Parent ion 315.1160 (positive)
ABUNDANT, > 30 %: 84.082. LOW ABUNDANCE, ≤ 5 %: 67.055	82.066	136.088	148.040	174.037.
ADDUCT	[M+H]+
CANDIDATE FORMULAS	C17H18N2O2S (-0.6 ppm), C15H12F2N6 (-1.4 ppm), C14H16F2N2O4 (+2.9 ppm); 52 CHNOPSFCl formulas within 10 ppm
FORMULA	C14H16F2N2O4
PRECURSOR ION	C14H17F2N2O4+
FRAGMENTS	174.037 C7H6F2NO2+, 84.082 C5H10N+, 82.066 C5H8N+
GROUPS	amide; secondary amine; benzene ring; piperidine
SMILES	O=C(COC1CCNCC1)Nc1ccc2c(c1)OC(F)(F)O2
INSTRUMENT	Bruker timsTOF Pro 2
COLLISION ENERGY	40 eV
CCS	175.5
